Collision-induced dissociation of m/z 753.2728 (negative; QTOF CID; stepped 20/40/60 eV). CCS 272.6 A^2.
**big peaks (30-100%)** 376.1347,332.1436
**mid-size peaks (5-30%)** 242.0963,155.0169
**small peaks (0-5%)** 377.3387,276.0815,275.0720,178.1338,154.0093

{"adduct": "[2M-H]-", "formula": "C18H23N3O4S", "smiles": "Cc1ccc(S(=O)(=O)Nc2cnn(CC(C)C)c2C2CC2)cc1C(=O)O", "name": "5-{[5-cyclopropyl-1-(2-methylpropyl)-1H-pyrazol-4-yl]sulfamoyl}-2-methylbenzoic acid"}
